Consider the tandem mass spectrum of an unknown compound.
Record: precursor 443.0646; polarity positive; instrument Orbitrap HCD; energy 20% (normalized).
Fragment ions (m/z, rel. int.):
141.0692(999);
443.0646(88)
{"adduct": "[M+H]+", "formula": "C22H19ClN2O2S2", "name": "1-(4-chlorophenyl)-5,5-dioxido-3a,4,6,6a-tetrahydro-1H-thieno[3,4-d]imidazol-2-yl 1-naphthylmethyl sulfide", "smiles": "c1ccc2ccccc2c1CSC1=NC2CS(=O)(=O)CC2N1c1ccc(Cl)cc1"}
